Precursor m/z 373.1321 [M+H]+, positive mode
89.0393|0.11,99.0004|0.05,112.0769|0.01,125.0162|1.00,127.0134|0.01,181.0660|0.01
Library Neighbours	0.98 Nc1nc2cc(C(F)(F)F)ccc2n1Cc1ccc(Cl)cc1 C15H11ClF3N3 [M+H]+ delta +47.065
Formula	C20H21ClN2O3
Diagnostic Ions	125.0162 = chlorobenzyl
Rdbe	11
Smiles	NC(=O)C1CCN(C(=O)c2ccccc2OCc2ccccc2Cl)CC1
Instrument	Bruker timsTOF Pro 2
Collision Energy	60 eV
Ccs	183.3
